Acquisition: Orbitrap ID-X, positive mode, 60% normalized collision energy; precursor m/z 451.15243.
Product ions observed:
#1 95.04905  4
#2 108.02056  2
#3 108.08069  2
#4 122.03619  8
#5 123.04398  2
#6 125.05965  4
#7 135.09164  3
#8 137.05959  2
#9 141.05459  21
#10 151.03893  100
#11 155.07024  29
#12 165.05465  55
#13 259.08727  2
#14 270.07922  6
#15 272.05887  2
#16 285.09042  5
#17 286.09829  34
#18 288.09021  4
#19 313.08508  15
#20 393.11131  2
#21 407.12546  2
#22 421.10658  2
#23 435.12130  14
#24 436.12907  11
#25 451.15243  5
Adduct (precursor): [M+H]+
Neutral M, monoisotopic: 450.1459
From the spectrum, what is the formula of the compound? C24H23ClN4O3
Elemental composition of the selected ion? C24H24ClN4O3+
Neutral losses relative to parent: CH3 (a methyl radical) to 436.12907
Structure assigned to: HhAntag
Suggested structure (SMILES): O(C)c1cc(OC)cc(C(=O)Nc2ccc(Cl)c(-c3nc4ccc(N(C)C)cc4[nH]3)c2)c1
